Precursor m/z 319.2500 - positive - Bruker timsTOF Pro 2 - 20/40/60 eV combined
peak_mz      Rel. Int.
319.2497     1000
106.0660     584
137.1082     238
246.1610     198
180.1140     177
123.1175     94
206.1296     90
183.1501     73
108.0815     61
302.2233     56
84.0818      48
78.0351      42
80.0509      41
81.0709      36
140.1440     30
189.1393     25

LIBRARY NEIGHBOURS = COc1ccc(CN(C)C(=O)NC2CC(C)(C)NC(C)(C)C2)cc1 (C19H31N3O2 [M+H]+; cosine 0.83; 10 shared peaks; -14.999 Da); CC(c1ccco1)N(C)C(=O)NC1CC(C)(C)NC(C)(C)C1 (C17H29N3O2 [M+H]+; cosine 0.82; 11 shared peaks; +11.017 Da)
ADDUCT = [M+H]+
FORMULA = C18H30N4O
DIAGNOSTIC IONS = 84.0818 = tetrahydropyridinium (piperidine type)
SMILES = c1ccc(C(C)N(C)C(=O)NC2CC(C)(C)NC(C)(C)C2)cn1
